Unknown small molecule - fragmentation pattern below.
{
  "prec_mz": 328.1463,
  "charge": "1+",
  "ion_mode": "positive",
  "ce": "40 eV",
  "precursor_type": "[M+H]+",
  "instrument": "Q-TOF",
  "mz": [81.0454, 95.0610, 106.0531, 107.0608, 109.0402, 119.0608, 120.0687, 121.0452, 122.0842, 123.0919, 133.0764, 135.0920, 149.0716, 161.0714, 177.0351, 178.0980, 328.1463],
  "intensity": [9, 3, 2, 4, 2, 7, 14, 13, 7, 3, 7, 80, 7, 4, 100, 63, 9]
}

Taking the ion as [M+H]+, the neutral mass is 328.1463 - 1.0073 = 327.1390 Da.
Mass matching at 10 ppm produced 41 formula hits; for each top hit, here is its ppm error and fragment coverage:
C11H18FN9S +0.1 ppm, 100%
C18H18FN3O2 +2.2 ppm, 100%
C10H17N9O4 -4.1 ppm, 100%
C10H17N9O4 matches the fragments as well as C18H18FN3O2; still, the formula is C18H18FN3O2 (+2.2 ppm, RDBE 11).
Going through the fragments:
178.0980 C9H12N3O+, loss of C9H7FO
177.0351 C10H6FO2+, loss of C8H13N3
161.0714 C9H9N2O+, loss of C9H10FNO
135.0920 C8H11N2+, loss of C10H8FNO2
133.0764 C8H9N2+, loss of C10H10FNO2
122.0842 C7H10N2+, loss of C11H9FNO2
121.0452 C8H6F+, loss of C10H13N3O2
120.0687 C7H8N2+, loss of C11H11FNO2
119.0608 C7H7N2+, loss of C11H12FNO2
Product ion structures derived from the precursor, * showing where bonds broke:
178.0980 *C(=O)N1CCCC(c2ncc[nH]2)C1
177.0351 *C(=O)c1cc2c(C)ccc(F)c2o1
135.0920 *CCCC(C*)c1ncc[nH]1
133.0764 *CCCC(C*)c1ncc[nH]1
We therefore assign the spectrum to Cc1ccc(F)c2oc(C(=O)N3CCCC(c4ncc[nH]4)C3)cc12, a compound of formula C18H18FN3O2.
Caveat: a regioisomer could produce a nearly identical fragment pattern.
